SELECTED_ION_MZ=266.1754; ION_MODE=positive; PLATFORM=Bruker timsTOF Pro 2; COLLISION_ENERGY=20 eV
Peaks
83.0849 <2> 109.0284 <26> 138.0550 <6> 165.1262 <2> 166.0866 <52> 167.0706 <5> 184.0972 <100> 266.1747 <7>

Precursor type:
[M+H]+
Annotate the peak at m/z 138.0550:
C7H8NO2+
Assigned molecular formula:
C15H23NO3
Compute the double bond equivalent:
5
Anyone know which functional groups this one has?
amide; alcohol; furan
Report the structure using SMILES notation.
Cc1ccoc1C(=O)N(CCCO)C1CCCCC1
